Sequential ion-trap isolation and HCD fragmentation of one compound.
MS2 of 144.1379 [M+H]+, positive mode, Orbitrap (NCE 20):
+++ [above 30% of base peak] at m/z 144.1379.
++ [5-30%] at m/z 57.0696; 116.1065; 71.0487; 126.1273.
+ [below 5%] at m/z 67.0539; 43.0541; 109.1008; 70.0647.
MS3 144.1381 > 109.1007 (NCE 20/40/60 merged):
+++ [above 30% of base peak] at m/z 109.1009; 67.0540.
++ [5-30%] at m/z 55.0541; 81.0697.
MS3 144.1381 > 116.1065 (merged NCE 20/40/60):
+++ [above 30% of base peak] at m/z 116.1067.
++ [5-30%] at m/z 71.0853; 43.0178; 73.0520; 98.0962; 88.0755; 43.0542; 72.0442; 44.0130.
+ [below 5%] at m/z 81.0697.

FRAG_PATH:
C8H18NO+ -(H5NO)-> C8H13+
C8H18NO+ -(C2H4)-> C6H14NO+
Give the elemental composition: C8H17NO
Structure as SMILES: CCCC(CCC)C(N)=O
What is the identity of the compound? Valpromide
